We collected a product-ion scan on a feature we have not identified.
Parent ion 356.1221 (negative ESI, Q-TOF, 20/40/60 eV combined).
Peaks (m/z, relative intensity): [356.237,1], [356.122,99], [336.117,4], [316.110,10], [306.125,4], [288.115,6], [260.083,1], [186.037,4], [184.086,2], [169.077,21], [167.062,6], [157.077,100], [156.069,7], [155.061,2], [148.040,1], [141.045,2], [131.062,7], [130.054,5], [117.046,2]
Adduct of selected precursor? [M-H]-
Annotate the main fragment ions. 316.110 C19H14N3O2-, 169.077 C11H9N2-, 157.077 C10H9N2-
What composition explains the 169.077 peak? C11H9N2-
Which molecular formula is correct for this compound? C19H17F2N3O2
double_bond_equivalents: 12
SMILES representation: O=C(c1cccc(OC(F)F)c1)N1CCCC1c1nc2ccccc2[nH]1
